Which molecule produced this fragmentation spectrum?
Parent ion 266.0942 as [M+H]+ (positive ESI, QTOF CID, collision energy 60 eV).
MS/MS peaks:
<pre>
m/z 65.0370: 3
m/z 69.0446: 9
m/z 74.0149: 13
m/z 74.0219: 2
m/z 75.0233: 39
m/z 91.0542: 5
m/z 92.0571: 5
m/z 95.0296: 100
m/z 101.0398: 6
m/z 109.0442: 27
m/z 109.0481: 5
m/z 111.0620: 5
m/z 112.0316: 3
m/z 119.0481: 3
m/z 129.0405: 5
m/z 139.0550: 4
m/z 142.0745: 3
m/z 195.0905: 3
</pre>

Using [M+H]+, the arithmetic 266.0942 - 1.0073 gives 265.0869 Da for M.
Candidate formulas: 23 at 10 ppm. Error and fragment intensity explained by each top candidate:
C12H12FN3O3 +2.5 ppm, 97%
C10H14F3N3S +3.3 ppm, 91%
C10H9F2N7 -6.9 ppm, 90%
C12H12FN3O3 explains the most fragment signal, so it is taken as the formula (+2.5 ppm, 8 rings plus double bonds).
So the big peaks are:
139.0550 C8H8FO+, loss of C4H5N3O2
111.0620 C7H8F+, loss of C5H5N3O3
109.0442 C7H6F+, loss of C5H7N3O3; fluorobenzyl
95.0296 C6H4F+, loss of C6H9N3O3
91.0542 C7H7+, loss of C5H6FN3O3
75.0233 C6H3+, loss of C6H10FN3O3
Correct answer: Cc1nonc1NC(=O)C(C)Oc1ccc(F)cc1 with formula C12H12FN3O3
